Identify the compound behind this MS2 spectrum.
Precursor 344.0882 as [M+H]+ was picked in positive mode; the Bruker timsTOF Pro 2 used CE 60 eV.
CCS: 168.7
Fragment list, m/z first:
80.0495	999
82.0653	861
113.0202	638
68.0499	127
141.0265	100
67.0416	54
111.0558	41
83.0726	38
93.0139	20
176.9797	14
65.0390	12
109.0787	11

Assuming [M+H]+, subtracting the adduct gives 344.0882 - 1.0073 = 343.0809 Da for the neutral.
92 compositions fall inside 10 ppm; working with C14H15F2N3O3S (+2.1 ppm; RDBE 8).
Proposed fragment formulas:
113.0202 C6H3F2+, loss of C8H13N3O3S
82.0653 C5H8N+, loss of C9H8F2N2O3S
80.0495 C5H6N+, loss of C9H10F2N2O3S
68.0499 C4H6N+, loss of C10H10F2N2O3S
67.0416 C4H5N+, loss of C10H11F2N2O3S
Result: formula C14H15F2N3O3S, SMILES Cc1noc(C2CCN(S(=O)(=O)c3ccc(F)c(F)c3)CC2)n1
